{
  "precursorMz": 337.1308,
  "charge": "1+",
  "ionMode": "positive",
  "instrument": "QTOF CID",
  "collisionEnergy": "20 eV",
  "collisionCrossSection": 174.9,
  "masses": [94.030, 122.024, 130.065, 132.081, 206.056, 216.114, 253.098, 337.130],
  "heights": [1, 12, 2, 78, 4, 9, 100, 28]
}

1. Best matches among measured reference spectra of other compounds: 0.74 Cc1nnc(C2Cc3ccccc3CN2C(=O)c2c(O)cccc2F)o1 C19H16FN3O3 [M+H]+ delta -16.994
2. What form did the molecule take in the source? [M+H]+
3. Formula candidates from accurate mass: C18H16N4O3 (+3.8 ppm), C12H24ClF3N2OS (-4.4 ppm), C16H18F2N4S (+4.5 ppm); 65 CHNOPSFCl formulas within 10 ppm
4. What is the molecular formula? C18H16N4O3
5. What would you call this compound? 2-[3-(5-methyl-1,3,4-oxadiazol-2-yl)-1,2,3,4-tetrahydroisoquinoline-2-carbonyl]pyridin-3-ol
6. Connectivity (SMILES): Cc1nnc(C2Cc3ccccc3CN2C(=O)c2ncccc2O)o1
